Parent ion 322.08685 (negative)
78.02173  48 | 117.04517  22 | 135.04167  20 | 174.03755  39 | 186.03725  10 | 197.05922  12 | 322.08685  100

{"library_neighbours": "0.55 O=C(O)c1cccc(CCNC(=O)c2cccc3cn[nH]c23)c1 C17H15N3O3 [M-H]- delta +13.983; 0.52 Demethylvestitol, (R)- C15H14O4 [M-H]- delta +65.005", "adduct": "[M-H]-", "formula": "C15H13N7S", "fragments": "186.03725 C11H8NS-; 174.03755 C10H8NS-; 135.04167 C4H3N6-", "rdbe": "13", "smiles": "c1ccc(-c2csc(CCNc3ccc4nnnn4n3)n2)cc1", "instrument": "Orbitrap ID-X", "collision_energy": "NCE 20"}
